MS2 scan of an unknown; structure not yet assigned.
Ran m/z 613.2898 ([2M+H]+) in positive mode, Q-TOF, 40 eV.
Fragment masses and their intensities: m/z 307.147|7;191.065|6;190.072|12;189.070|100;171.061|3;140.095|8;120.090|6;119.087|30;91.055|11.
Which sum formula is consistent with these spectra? C16H22N2O2S
Q: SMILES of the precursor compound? CCC(c1ccccc1)S(=O)Cc1nnc(C(C)(C)C)o1
